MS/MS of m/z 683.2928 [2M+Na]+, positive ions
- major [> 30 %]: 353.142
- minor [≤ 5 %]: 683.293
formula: C17H22N4OS
instrument: Bruker timsTOF Pro 2
collision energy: 20 eV
ccs: 276.6
